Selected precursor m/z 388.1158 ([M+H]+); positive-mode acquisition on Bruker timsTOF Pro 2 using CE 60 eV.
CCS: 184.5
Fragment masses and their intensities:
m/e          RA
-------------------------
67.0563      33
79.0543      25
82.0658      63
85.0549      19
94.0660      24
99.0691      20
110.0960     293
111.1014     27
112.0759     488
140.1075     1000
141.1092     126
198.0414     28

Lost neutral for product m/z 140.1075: C8H4ClF3N4. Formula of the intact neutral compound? C16H17ClF3N5O. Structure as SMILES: FC(F)(F)c1cc(Cl)ccc1-n1nnnc1CN1CCOC2(CCC2)C1.
